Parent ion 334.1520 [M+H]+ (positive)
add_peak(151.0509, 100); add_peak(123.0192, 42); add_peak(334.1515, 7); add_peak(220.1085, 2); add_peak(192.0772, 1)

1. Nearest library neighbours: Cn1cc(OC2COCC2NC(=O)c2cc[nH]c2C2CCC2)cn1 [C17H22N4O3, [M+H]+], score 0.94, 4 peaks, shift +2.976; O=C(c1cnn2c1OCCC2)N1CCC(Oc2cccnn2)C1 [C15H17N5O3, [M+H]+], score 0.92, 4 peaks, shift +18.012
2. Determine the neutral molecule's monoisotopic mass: 333.1437
3. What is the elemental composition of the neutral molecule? C15H19N5O4
4. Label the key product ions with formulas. 151.0509 C7H7N2O2+; 123.0192 C5H3N2O2+
5. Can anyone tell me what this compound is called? N-[(3S,4S)-4-[(1-methyl-1H-pyrazol-4-yl)oxy]oxolan-3-yl]-5H,6H,7H-pyrazolo[3,2-b][1,3]oxazine-3-carboxamide
6. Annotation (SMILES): Cn1cc(OC2COCC2NC(=O)c2cnn3c2OCCC3)cn1
7. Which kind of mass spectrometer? Bruker timsTOF Pro 2
8. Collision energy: 20/40/60 eV combined
